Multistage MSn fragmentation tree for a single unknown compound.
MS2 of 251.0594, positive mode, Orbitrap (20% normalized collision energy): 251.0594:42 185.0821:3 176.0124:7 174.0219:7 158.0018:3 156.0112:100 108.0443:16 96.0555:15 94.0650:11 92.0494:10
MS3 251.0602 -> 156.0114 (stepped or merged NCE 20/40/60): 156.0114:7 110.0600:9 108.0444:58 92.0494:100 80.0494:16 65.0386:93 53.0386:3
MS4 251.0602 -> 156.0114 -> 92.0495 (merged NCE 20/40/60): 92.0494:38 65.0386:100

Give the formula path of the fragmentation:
C10H11N4O2S+ -(C4H5N3)-> C6H6NO2S+ -(O2S)-> C6H6N+
{"adduct": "[M+H]+", "formula": "C10H10N4O2S", "smiles": "Nc1ccc(S(=O)(=O)Nc2ncccn2)cc1", "name": "sulfadiazine"}
